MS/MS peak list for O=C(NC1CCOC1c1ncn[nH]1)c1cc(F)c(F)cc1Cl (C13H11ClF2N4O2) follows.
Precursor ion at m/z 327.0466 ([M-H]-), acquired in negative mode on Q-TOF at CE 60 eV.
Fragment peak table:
- Tall [over 30%]: 106.041; 96.021; 108.056; 136.051
- Medium [5 to 30%]: 180.059; 82.042; 179.055; 179.059
